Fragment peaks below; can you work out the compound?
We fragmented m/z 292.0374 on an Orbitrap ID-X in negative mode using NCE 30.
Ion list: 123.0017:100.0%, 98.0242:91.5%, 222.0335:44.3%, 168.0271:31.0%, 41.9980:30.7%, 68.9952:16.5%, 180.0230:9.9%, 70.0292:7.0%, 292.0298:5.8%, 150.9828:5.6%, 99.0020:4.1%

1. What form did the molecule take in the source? [M-H]-
2. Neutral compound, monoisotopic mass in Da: 293.0446
3. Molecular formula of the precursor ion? C10H9F3N3O2S-
4. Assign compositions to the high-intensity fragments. 222.0335 C9H8N3O2S-; 98.0242 C4H4NO2-; 41.9980 CNO-
5. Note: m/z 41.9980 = CNO-
6. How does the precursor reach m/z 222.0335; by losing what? CHF3
7. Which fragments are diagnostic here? 41.9980 = cyanate
8. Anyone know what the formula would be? C10H10F3N3O2S
9. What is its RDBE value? 6
10. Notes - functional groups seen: amide, alcohol, imidazole, thiazole, trifluoromethyl
11. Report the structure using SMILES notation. c1(C(=O)NCC(C)(O)C(F)(F)F)csc2cncn12
